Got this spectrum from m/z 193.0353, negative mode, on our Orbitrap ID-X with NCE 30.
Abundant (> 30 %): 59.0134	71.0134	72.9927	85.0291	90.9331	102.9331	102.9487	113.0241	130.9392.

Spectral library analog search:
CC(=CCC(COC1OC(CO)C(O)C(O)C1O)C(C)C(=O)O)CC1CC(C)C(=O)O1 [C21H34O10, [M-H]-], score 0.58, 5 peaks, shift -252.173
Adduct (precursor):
[M-H]-
Which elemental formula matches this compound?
C6H10O7
What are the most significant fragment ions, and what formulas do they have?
113.0241 C5H5O3-, 85.0291 C4H5O2-, 72.9927 C2HO3-, 71.0134 C3H3O2-, 59.0134 C2H3O2-
Loss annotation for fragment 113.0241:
CH4O4
Structural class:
Organooxygen compounds / Carbohydrates and carbohydrate conjugates
Which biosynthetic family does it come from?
Carbohydrates > Saccharides
Substructure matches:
carboxylic acid; aldehyde; alcohol
Structure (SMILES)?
OC(C(O)C(=O)O)C(O)C(O)C=O
Compound:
(2S,3S,4S,5S)-2,3,4,5-tetrahydroxy-6-oxohexanoic acid
Reported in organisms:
Homo sapiens
